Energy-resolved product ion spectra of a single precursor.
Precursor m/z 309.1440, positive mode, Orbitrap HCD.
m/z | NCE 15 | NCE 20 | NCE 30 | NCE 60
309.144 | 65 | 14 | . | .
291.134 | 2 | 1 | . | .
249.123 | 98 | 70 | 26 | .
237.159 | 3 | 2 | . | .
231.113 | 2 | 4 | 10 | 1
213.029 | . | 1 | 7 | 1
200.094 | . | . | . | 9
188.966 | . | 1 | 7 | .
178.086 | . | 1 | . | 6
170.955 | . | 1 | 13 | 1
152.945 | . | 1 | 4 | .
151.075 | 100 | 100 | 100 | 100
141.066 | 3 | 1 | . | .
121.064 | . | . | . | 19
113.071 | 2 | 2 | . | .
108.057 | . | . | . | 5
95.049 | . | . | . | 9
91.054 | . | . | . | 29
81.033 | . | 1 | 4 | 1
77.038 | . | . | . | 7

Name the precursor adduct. [M+H]+. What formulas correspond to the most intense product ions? 249.123 C13H17N2O3+; 231.113 C13H15N2O2+; 151.075 C9H11O2+; 121.064 C8H9O+; 91.054 C7H7+. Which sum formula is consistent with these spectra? C15H20N2O5. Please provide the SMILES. COc1cc(CN2CCNC(=O)C2CC(=O)O)cc(OC)c1.
